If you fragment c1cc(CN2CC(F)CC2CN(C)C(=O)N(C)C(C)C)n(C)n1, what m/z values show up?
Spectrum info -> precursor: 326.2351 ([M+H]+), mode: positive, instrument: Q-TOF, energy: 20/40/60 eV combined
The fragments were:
mass,Height,assignment
326.2355,75,C16H29FN5O+
196.1248,16,C10H15FN3+
100.0759,12,C5H10NO+
95.0606,100,C5H7N2+
